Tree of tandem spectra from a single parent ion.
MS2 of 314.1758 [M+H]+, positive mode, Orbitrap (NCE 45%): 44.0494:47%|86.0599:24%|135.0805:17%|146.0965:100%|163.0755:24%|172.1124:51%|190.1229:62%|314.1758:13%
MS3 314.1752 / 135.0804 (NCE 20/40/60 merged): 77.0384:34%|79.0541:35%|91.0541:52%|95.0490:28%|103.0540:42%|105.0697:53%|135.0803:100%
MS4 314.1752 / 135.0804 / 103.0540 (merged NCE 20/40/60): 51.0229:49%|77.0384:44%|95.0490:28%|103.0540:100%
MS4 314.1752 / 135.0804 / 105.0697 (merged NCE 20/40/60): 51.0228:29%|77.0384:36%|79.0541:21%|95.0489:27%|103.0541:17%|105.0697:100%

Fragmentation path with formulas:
C19H24NO3+, minus C10H13NO2 gives C9H11O+, minus CH4O gives C8H7+
C19H24NO3+, minus C10H13NO2 gives C9H11O+, minus CH2O gives C8H9+
{"formula": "C19H23NO3", "smiles": "COc1cccc(OCC(O)CN2CCc3ccccc3C2)c1"}
